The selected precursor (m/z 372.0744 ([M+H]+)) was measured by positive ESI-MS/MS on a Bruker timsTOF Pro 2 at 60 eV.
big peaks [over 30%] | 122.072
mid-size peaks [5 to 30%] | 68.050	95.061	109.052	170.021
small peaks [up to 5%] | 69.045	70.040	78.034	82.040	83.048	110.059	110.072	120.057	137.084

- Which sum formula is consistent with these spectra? C14H12F3N5O2S
- RDB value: 10
- Putative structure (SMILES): N#Cc1ccc(S(=O)(=O)NC2CCCn3ncnc32)c(C(F)(F)F)c1
